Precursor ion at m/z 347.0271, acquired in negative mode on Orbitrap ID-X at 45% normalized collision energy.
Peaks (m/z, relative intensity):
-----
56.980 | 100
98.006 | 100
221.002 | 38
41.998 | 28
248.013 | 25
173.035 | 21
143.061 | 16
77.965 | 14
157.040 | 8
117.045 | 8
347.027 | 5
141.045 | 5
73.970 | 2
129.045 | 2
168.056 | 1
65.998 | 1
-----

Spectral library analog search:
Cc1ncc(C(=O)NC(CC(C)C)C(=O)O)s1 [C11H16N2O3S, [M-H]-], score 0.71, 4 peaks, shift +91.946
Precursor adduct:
[M-H]-
Formula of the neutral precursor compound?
C14H12N4O3S2
Which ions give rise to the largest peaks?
248.013 C10H6N3O3S-; 98.006 C4H4NS-; 41.998 CNO-
Deduced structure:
Cc1ncc(C(=O)NS(=O)(=O)c2cnn(-c3ccccc3)c2)s1
